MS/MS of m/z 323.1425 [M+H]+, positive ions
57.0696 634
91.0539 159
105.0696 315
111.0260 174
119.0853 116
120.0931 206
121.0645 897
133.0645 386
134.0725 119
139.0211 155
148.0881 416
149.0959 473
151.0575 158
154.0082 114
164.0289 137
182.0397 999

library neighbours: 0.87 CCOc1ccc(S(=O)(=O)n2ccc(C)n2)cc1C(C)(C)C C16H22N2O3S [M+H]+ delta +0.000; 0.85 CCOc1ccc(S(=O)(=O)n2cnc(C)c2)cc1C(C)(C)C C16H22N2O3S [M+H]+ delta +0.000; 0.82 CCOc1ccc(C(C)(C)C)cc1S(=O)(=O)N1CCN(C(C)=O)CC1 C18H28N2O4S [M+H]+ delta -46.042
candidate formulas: C10H21F3N2O6 (+0.2 ppm), C16H22N2O3S (+0.3 ppm), C16H20ClFN4 (-2.6 ppm), C17H15FN6 (+3.1 ppm); 21 CHNOPSFCl formulas within 5 ppm
formula: C16H22N2O3S
fragments: 182.0397 C9H10O2S+; 121.0645 C8H9O+; 57.0696 C4H9+
smiles: CCOc1ccc(C(C)(C)C)cc1S(=O)(=O)n1ccc(C)n1
instrument: Orbitrap ID-X
collision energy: NCE 60%
